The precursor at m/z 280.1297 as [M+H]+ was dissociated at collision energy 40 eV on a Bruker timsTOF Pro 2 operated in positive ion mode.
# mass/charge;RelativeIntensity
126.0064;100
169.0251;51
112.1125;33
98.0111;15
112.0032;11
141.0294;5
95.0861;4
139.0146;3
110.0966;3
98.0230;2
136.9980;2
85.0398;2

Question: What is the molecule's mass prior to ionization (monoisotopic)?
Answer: 279.1219
Question: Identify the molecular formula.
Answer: C13H17N3O4
Question: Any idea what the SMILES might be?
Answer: COc1c(C(=O)N2CC3CCCC3C2)[nH]c(=O)[nH]c1=O
